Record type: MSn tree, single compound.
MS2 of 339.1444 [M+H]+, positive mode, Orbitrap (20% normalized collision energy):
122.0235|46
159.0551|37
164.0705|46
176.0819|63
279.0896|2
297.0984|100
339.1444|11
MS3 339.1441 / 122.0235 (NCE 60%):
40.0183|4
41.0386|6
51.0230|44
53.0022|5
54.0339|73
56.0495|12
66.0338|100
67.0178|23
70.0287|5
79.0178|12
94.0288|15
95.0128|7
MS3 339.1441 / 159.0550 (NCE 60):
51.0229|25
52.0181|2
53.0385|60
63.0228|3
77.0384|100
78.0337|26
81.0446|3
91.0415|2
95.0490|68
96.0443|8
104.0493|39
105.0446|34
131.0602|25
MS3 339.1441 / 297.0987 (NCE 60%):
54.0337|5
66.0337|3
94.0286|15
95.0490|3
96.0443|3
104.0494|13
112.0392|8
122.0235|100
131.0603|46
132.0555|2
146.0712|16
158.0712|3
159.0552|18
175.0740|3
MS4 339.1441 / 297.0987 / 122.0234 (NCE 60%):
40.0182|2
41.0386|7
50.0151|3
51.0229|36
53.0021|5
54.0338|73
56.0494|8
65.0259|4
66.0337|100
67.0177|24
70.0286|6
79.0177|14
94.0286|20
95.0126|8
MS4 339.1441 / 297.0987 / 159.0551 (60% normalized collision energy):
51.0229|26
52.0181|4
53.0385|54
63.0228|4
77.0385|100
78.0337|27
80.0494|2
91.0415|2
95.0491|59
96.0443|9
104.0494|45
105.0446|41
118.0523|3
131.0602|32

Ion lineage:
C18H19N4O3+, minus C12H15N3O gives C6H4NO2+
C18H19N4O3+, minus C9H12N2O2 gives C9H7N2O+
C18H19N4O3+, minus C3H6 gives C15H13N4O3+, minus C9H9N3O gives C6H4NO2+
C18H19N4O3+, minus C3H6 gives C15H13N4O3+, minus C6H6N2O2 gives C9H7N2O+
- what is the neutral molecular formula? C18H18N4O3
- Structure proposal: CC(C)Oc1ccc(C(=O)NCc2nccnc2-c2ccco2)cn1
